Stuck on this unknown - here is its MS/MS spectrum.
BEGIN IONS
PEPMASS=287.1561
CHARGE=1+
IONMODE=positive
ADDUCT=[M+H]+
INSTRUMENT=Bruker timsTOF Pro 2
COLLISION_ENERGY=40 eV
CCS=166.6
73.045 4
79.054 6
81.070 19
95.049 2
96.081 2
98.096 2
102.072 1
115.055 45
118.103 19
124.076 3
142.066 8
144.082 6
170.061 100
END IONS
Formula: C17H19FN2O
Smiles: O=C(c1ccc(-c2ccccc2)[nH]1)N1CCCC(CF)C1
